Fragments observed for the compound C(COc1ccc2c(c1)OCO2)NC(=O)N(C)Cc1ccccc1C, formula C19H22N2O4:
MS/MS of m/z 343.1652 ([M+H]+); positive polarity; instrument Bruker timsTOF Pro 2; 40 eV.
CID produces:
m/z 77.0392 intensité 31 C6H5+; m/z 79.0547 intensité 23 C6H7+; m/z 99.0557 intensité 20 C4H7N2O+; m/z 101.0715 intensité 57 C4H9N2O+; m/z 103.0549 intensité 34 C8H7+; m/z 105.0703 intensité 1000 C8H9+; m/z 205.1341 intensité 160 C12H17N2O+
